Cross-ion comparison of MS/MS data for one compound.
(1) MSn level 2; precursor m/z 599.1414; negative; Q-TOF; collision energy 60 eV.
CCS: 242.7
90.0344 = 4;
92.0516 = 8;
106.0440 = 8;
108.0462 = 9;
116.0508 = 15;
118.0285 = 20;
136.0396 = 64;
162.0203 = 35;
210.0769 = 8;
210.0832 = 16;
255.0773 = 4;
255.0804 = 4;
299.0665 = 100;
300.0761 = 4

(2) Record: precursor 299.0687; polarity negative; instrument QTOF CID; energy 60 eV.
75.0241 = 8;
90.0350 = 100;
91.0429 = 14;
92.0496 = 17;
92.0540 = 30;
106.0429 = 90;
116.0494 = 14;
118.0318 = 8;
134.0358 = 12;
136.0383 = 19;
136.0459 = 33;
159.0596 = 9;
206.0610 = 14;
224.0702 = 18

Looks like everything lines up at 300.0743 from 599.1414 as [2M-H]-; 300.0760 from 299.0687 as [M-H]- neutral.
Neutral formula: C15H12N2O5. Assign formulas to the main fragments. from the [2M-H]- precursor, 299.0665 C15H11N2O5-, 162.0203 C8H4NO3-, 136.0396 C7H6NO2-, 118.0285 C7H4NO-, 116.0508 C8H6N-. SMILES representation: Cc1cc(C(=O)Nc2cccc(C(=O)O)c2)ccc1[N+](=O)[O-]. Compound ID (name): 3-(3-methyl-4-nitrobenzamido)benzoic acid.
